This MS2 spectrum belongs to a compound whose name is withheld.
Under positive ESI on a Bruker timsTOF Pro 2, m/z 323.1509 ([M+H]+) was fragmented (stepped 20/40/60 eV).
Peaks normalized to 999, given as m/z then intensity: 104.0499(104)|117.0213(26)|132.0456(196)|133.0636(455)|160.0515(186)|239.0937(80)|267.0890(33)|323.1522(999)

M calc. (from [M+H]+): 323.1509 - 1.0073 = 322.1436 Da
39 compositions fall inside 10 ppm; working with C18H18N4O2 (+2.0 ppm; RDBE 12).
Fragment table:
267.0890 C14H11N4O2+, loss of C4H8
239.0937 C13H11N4O+, loss of C5H8O
160.0515 C8H6N3O+, loss of C10H13NO
133.0636 C9H9O+, loss of C9H10N4O
132.0456 C8H6NO+, loss of C10H13N3O
104.0499 C7H6N+, loss of C11H13N3O2
Fragment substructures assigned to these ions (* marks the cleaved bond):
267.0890 *Oc1ccccc1N(*)C(=O)c1ccc2c(c1)nnn2C
160.0515 *C(=O)c1ccc2c(c1)nnn2C
133.0636 *c1ccccc1OC(*)CC
132.0456 *C1CN(*)c2ccccc2O1
Pretty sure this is 2-ethyl-4-(1-methyl-1H-1,2,3-benzotriazole-5-carbonyl)-3,4-dihydro-2H-1,4-benzoxazine, C18H18N4O2, SMILES CCC1CN(C(=O)c2ccc3c(c2)nnn3C)c2ccccc2O1.
